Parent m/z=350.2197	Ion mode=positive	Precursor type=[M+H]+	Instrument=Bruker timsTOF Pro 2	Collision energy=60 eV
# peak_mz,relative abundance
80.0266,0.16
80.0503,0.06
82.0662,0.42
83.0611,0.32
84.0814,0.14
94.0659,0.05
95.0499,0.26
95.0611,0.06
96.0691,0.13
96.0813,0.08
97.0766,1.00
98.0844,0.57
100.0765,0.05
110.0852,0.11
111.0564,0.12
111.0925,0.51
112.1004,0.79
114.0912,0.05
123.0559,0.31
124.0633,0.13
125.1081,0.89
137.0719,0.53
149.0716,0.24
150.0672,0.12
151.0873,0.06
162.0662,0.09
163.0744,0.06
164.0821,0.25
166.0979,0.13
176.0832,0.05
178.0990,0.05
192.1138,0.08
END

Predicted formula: C17H27N5O3
Give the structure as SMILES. COc1ccc(CN2CCN(C(C)C(=O)N3CCOCC3)CC2)nn1
